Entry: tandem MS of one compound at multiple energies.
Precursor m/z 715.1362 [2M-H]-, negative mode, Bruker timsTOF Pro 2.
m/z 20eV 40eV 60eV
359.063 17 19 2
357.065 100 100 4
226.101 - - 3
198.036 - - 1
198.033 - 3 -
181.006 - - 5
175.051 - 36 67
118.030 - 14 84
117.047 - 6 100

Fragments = 357.065 C18H14ClN2O4-; 175.051 C9H7N2O2-; 118.030 C7H4NO-
Formula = C18H15ClN2O4
Smiles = N#Cc1ccc(OCC(=O)NC(CC(=O)O)c2ccccc2Cl)cc1
Name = 3-(2-chlorophenyl)-3-[2-(4-cyanophenoxy)acetamido]propanoic acid
